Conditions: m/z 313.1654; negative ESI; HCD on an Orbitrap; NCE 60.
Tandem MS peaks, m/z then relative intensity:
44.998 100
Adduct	[M+HCOO]-
Neutral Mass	268.1675
Precursor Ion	C16H25O6-
Fragments	44.998 CHO2-
Formula	C15H24O4
Smiles	CC1(C)CC2C(C1)C1(C)CC13C(O)OCC3(O)C2O
